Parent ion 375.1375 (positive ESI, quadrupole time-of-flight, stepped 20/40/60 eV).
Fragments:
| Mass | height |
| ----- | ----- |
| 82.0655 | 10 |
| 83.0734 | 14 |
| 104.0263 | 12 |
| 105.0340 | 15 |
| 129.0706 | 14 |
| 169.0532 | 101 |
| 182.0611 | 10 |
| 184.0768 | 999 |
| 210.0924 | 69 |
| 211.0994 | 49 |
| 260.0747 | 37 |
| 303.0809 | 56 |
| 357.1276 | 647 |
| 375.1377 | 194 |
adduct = [M+H]+
neutral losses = H2O (water) to 357.1276
formula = C19H22N2O4S
smiles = C(=O)(c1cccc(S(=O)(=O)N2CCCC(O)C2)c1)N(C)c1ccccc1
name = 3-[(3-hydroxypiperidin-1-yl)sulfonyl]-N-methyl-N-phenylbenzamide
